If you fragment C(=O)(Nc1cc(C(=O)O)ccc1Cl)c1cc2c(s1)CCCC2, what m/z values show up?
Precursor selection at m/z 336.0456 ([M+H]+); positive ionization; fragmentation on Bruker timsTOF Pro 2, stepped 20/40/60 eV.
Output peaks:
intense, above 30% of base peak: m/z 336.046 [C16H15ClNO3S+],165.038 [C9H9OS+]
moderate, 5-30%: m/z 318.035 [C16H13ClNO2S+],282.058 [C16H12NO2S+],254.063 [C15H12NOS+],170.001 [C7H5ClNO2+],139.058 [C8H11S+],137.006 [C7H5OS+],97.011 [C5H5S+]
faint, below 5%: m/z 137.043 [C8H9S+],104.062,103.055,93.071,77.039 [C6H5+]
Ion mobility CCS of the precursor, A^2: 178.5
